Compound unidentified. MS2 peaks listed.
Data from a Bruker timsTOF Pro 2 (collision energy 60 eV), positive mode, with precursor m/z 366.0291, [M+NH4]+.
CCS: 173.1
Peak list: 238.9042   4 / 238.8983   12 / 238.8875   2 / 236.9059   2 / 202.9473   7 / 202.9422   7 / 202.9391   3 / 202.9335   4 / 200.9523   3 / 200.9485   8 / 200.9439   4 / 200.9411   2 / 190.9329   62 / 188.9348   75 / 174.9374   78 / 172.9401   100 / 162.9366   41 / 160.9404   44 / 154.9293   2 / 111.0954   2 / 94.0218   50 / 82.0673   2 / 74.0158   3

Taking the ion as [M+NH4]+, the neutral mass is 366.0291 - 18.0338 = 347.9953 Da.
Elemental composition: C12H14BrFN2O2S, +2.7 ppm, RDBE 6.
How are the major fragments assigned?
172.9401 C6H3BrF+, loss of C6H15N3O2S
94.0218 C6H3F+, loss of C6H15BrN3O2S
Fragment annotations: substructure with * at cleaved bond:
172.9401 *c1ccc(Br)cc1F
94.0218 *c1ccc(*)c(F)c1
In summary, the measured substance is CCN(CC(C)C#N)S(=O)(=O)c1ccc(Br)cc1F, of composition C12H14BrFN2O2S.
